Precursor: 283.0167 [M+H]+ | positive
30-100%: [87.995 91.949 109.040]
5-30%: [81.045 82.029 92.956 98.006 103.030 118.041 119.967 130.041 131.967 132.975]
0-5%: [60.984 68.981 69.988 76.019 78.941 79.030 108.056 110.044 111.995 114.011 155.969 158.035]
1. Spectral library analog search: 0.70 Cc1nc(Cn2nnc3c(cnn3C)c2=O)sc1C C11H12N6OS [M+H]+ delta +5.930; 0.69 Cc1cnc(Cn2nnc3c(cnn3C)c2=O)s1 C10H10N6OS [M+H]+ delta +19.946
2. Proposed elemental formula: C9H7ClN6OS
3. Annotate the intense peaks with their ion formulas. 131.967 C4H3ClNS+; 119.967 C3H3ClNS+; 98.006 C4H4NS+
4. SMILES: Cn1ncc2c(=O)n(Cc3ncc(Cl)s3)nnc21
5. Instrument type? Bruker timsTOF Pro 2
6. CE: 60 eV
